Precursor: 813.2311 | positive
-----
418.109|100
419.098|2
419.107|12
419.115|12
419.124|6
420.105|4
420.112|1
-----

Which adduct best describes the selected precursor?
[2M+Na]+
Molecular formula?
C22H21NO4S
What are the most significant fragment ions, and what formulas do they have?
418.109 C22H21NNaO4S+
MS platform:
Bruker timsTOF Pro 2
CE:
20 eV
CCS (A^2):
283.5
